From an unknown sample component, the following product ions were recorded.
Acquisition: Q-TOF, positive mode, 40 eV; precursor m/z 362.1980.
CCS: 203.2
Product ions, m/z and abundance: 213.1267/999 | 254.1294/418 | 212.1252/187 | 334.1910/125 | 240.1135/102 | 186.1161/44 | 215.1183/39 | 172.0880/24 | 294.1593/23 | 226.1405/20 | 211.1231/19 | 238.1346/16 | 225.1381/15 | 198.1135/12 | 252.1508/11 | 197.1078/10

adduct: [M+H]+
formula: C21H23N5O
smiles: C#CCCC1(CCC(=O)Nc2ccc(-c3cn4c(n3)CCCC4)cc2)N=N1
